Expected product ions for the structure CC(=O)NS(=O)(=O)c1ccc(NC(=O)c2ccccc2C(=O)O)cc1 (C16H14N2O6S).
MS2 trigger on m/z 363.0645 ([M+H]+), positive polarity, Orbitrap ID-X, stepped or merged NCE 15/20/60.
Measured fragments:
65.038 <124>
79.021 <25>
92.049 <280> "C6H6N+"
108.044 <240>
110.060 <85>
121.028 <117> "C7H5O2+"
121.039 <27>
149.023 <366> "C8H5O3+"
156.011 <999> "C6H6NO2S+"
215.048 <364> "C8H11N2O3S+"
222.055 <38> "C14H8NO2+"
224.070 <24> "C14H10NO2+"
